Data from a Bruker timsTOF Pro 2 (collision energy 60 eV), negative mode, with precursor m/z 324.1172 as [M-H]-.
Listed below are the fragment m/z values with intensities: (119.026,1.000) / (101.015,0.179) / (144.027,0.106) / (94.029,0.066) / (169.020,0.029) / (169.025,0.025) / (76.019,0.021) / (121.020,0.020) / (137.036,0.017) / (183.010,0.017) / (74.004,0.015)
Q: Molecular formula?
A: C15H17F2N3O3
Q: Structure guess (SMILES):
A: O=C1CC2(NC(=O)c3ccc(OC(F)F)nc3)CCCCC2N1
Q: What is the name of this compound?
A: rac-N-[(3aR,7aS)-2-oxo-octahydro-1H-indol-3a-yl]-6-(difluoromethoxy)pyridine-3-carboxamide
